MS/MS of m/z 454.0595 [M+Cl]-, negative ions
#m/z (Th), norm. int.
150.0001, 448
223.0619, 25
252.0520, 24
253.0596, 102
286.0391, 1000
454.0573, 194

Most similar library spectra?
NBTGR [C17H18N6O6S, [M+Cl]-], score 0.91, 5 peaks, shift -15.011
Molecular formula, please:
C17H17N5O6S
Major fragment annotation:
150.0001 C5H2N4S-
Rings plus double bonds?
12
Compound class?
Nucleosides, nucleotides, and analogues / Purine nucleosides
What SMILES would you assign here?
O=[N+]([O-])c1ccc(CSc2ncnc3c2ncn3C2OC(CO)C(O)C2O)cc1
Which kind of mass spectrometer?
Orbitrap ID-X
Collision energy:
merged NCE 15/20/60
